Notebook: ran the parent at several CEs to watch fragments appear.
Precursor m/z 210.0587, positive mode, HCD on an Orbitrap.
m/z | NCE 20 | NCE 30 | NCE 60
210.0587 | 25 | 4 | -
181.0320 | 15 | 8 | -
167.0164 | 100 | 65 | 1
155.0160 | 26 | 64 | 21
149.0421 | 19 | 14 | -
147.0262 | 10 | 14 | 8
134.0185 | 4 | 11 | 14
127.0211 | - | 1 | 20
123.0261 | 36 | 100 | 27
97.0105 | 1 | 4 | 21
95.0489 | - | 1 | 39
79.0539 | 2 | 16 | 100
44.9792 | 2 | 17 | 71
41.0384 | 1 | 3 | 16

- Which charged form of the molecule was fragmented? [M+H]+
- Deduce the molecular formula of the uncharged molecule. C10H11NO2S
- Which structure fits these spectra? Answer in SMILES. O=C(O)c1cc2c(s1)CN(C1CC1)C2
